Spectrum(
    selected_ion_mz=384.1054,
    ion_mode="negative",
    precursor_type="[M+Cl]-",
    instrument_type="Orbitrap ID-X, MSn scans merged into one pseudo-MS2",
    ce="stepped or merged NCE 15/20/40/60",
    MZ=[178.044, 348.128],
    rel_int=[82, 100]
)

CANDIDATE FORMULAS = C19H19N5S (-0.3 ppm), C11H23N7O2S2 (+1.5 ppm), C16H20FN5OS (-3.6 ppm), C21H20ClN3 (+4.1 ppm), C17H26Cl2FNO (-4.4 ppm); 30 CHNOPSFCl formulas within 5 ppm
FORMULA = C19H19N5S
PRECURSOR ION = C19H19ClN5S-
NEUTRAL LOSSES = ClH (hydrogen chloride) to 348.128
SMILES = Cc1nc(NCc2ccccc2Cn2ccnc2)c2c(C)csc2n1
